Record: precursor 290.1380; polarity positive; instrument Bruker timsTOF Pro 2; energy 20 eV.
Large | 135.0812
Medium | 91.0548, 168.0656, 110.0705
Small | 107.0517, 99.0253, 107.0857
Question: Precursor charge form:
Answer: [M+H]+
Question: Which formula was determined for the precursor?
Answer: C16H20NO4+
Question: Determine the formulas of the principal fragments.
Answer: 168.0656 C8H10NO3+; 135.0812 C9H11O+; 91.0548 C7H7+
Question: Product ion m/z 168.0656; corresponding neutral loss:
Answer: C8H10O
Question: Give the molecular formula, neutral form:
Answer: C16H19NO4
Question: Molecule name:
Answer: 1-{[(2-ethoxyphenyl)methyl]carbamoyl}cyclopent-3-ene-1-carboxylic acid
Question: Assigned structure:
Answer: CCOc1ccccc1CNC(=O)C1(C(=O)O)CC=CC1
